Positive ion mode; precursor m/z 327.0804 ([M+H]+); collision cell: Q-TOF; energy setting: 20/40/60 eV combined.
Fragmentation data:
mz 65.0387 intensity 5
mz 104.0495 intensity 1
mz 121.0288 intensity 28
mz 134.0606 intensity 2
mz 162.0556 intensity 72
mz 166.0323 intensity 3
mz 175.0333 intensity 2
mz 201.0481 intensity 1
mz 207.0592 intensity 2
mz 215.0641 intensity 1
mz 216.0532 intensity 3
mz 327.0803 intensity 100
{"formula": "C17H14N2O3S", "smiles": "Cc1nc(Oc2ccc3c(c2)OCO3)c2c3c(sc2n1)CCC3"}
